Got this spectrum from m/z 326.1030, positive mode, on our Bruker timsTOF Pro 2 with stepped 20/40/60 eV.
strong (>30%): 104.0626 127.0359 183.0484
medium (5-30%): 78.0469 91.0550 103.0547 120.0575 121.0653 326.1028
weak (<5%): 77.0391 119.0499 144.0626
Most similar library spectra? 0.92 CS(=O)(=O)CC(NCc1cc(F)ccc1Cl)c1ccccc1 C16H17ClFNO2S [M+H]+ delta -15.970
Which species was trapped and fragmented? [M+H]+
Formula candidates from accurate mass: C9H17FN5O5P (+1.8 ppm), C16H17F2NO2S (+2.8 ppm), C10H19F4NO4S (-4.2 ppm), C8H17Cl2N9O (+7.4 ppm), C9H14F3N7OS (+7.6 ppm); 60 CHNOPSFCl formulas within 10 ppm
Write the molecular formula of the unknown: C16H17F2NO2S
Assign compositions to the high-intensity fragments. 183.0484 C9H11O2S+; 144.0626 C7H8F2N+; 127.0359 C7H5F2+; 103.0547 C8H7+; 78.0469 C6H6+
Name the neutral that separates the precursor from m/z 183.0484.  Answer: C7H7F2N
SMILES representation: O=S(C)(=O)CC(NCc1ccc(F)c(F)c1)c1ccccc1
